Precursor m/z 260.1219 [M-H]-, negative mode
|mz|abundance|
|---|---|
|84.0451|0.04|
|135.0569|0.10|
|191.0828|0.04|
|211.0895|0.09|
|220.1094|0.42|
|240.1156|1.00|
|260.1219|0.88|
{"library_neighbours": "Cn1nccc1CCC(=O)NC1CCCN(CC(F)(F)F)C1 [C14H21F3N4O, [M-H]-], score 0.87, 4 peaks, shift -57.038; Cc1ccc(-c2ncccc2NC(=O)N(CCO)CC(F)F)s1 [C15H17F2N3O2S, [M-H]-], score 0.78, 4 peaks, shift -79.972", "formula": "C11H17F2N3O2", "fragments": "240.1156 C11H15FN3O2-; 220.1094 C11H14N3O2-; 211.0895 C10H12FN2O2-; 191.0828 C10H11N2O2-; 135.0569 C7H7N2O-; 84.0451 C4H6NO-", "smiles": "O=C(CN1CCCC1=O)NC1CNCCC1(F)F", "instrument": "Bruker timsTOF Pro 2", "collision_energy": "20 eV", "ccs": "157.6"}
